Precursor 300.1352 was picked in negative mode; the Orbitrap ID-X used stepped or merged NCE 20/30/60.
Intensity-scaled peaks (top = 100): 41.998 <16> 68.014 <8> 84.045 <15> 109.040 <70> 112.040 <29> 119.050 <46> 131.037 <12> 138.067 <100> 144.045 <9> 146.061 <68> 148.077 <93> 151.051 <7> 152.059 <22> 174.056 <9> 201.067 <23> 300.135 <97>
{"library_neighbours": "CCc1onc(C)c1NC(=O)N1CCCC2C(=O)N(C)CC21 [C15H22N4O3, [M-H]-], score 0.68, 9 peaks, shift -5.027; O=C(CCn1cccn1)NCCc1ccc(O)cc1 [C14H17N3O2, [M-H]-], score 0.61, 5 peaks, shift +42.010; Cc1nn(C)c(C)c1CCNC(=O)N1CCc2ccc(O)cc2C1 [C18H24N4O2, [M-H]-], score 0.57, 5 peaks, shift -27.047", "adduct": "[M-H]-", "candidate_formulas": "C16H19N3O3 (-0.5 ppm), C8H23N5O5S (+1.6 ppm), C11H22F3N3OS (-3.6 ppm), C10H25Cl2N5O (-3.8 ppm); 15 CHNOPSFCl formulas within 5 ppm", "formula": "C16H19N3O3", "precursor_ion": "C16H18N3O3-", "fragments": "148.077 C9H10NO-, 146.061 C9H8NO-, 138.067 C6H8N3O-, 119.050 C8H7O-, 109.040 C5H5N2O-", "groups": "phenol, urea, benzene ring", "smiles": "CCc1onc(C)c1NC(=O)N1CCc2ccc(O)cc2C1"}
